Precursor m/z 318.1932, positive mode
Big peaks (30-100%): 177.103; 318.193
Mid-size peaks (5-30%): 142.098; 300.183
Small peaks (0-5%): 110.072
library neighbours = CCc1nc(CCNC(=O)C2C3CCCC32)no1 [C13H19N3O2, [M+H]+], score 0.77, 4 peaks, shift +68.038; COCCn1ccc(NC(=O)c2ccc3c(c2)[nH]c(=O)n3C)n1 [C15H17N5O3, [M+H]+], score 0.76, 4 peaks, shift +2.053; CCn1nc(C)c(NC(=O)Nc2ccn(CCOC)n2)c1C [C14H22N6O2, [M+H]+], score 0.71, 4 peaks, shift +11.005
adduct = [M+H]+
candidate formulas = C16H23N5O2 (+2.4 ppm), C14H28N3O3P (-2.9 ppm), C15H28ClN3O2 (-3.4 ppm), C13H27ClF3N3 (+4.3 ppm), C11H21F2N9 (-9.1 ppm); 15 CHNOPSFCl formulas within 10 ppm
formula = C16H23N5O2
fragments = 300.183 C16H22N5O+, 177.103 C10H13N2O+, 142.098 C6H12N3O+
neutral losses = H2O (water) to 300.183
groups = amide, methoxy, pyrazole
smiles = c1(C2CCCCC2)cc(C(=O)Nc2ccn(CCOC)n2)[nH]n1
name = 3-cyclohexyl-N-[1-(2-methoxyethyl)-1H-pyrazol-3-yl]-1H-pyrazole-5-carboxamide
instrument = Bruker timsTOF Pro 2
collision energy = stepped 20/40/60 eV
ccs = 181.7
